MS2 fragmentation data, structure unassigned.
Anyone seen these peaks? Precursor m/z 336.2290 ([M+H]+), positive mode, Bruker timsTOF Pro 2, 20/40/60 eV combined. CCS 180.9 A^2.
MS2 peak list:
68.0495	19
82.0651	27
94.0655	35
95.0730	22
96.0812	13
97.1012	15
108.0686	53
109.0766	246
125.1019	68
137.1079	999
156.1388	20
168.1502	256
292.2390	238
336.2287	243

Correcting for [M+H]+, the parent compound comes out at 336.2290 - 1.0073 = 335.2217 Da.
Tolerance 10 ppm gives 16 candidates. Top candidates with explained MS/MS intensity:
C11H29N9OS +0.4 ppm, 85%
C18H29N3O3 +2.5 ppm, 97%
C12H30N7O2P +5.6 ppm, 97%
C11H26FN9O2 +7.1 ppm, 97%
Fragment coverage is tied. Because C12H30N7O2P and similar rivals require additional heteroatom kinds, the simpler C18H29N3O3 is chosen (+2.5 ppm; RDBE 6).
Annotated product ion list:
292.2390 C17H30N3O+, loss of carbon dioxide (CO2)
168.1502 C9H18N3+, loss of C9H12O3
137.1079 C8H13N2+, loss of C10H17NO3
109.0766 C6H9N2+, loss of C12H21NO3
108.0686 C6H8N2+, loss of C12H22NO3
These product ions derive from CCn1nc(C)c(CN(C)C(=O)C2(C(=O)O)C(C)(C)C2(C)C)c1C, molecular formula C18H29N3O3.
